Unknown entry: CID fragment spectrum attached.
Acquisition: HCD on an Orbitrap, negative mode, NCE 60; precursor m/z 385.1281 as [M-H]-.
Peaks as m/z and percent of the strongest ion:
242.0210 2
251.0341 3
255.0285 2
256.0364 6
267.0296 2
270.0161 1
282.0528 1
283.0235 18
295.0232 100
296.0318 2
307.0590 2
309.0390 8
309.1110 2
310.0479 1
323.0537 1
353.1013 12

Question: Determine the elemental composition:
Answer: C21H22O7
Question: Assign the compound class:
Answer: Anthracenes / Anthraquinones
Question: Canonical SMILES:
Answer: CCCCCC(OC)c1c(O)cc2c(c1O)C(=O)c1c(O)cc(O)cc1C2=O
Question: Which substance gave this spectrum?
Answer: 1,3,6,8-Tetrahydroxy-2-[(1S)-1-methoxyhexyl]anthracene-9,10-dione
Question: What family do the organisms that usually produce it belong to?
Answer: Trichocomaceae
